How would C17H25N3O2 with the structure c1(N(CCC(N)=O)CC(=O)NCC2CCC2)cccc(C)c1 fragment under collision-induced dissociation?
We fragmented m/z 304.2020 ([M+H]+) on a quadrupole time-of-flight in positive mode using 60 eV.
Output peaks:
m/z (Th);Relative;Annotation
69.0698;9;C5H9+
72.0444;9;C3H6NO+
91.0545;31;C7H7+
93.0698;8;C7H9+
98.0965;6;C6H12N+
105.0703;6;C8H9+
117.0582;4;C8H7N+
118.0649;9;C8H8N+
119.0732;11;C8H9N+
120.0812;100;C8H10N+
132.0802;3;C9H10N+
134.0967;26;C9H12N+
Collision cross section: 179.1
